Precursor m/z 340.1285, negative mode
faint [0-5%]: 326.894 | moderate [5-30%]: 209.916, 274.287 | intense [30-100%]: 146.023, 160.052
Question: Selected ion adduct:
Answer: [M-H]-
Question: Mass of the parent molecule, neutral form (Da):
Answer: 341.1351
Question: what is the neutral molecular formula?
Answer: C16H18F3N3O2
Question: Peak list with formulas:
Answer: 146.023 C6H3F3N-
Question: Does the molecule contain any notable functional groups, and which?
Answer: amide; pyridine; piperidine; trifluoromethyl
Question: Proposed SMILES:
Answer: O=C(NC1CCN(C(=O)C2CC2)CC1)c1cccnc1C(F)(F)F
Question: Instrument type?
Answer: Bruker timsTOF Pro 2
Question: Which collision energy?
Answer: 40 eV
Question: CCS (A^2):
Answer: 199.4
